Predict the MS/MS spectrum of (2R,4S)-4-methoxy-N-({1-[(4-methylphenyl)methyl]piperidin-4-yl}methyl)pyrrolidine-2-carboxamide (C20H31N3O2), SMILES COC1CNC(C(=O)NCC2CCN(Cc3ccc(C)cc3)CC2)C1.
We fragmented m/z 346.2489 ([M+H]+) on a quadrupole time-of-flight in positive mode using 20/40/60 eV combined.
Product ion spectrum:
>30% | 105.0701 [C8H9+],346.2492 [C20H32N3O2+]
5-30% | 77.0386 [C6H5+],79.0542 [C6H7+],103.0544 [C8H7+]
<5% | 68.0500 [C4H6N+],96.0808 [C6H10N+],98.0966 [C6H12N+],100.0762 [C5H10NO+],202.1601 [C14H20N+],204.1381,242.1856 [C12H24N3O2+]
